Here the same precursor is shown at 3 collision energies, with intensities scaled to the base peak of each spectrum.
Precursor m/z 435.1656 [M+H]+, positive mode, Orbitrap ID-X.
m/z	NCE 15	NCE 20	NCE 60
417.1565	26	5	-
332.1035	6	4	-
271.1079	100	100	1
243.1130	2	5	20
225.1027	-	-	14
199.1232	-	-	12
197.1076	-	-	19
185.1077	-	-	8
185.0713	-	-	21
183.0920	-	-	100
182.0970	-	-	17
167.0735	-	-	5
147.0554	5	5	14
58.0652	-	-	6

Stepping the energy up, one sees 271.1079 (C15H15N2O3+) lose its lead to 183.0920 (C12H11N2+).
Label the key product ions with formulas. 417.1565 C23H21N4O4+; 271.1079 C15H15N2O3+; 243.1130 C14H15N2O2+; 225.1027 C14H13N2O+; 199.1232 C13H15N2+; 197.1076 C13H13N2+; 185.0713 C11H9N2O+; 183.0920 C12H11N2+
Empirical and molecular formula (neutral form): C23H22N4O5
Library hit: Tryptoquivaline Q
Deduced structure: CC1(C)NC2N(C1=O)c1ccccc1C2(O)CC(C(=O)O)n1cnc2ccccc2c1=O
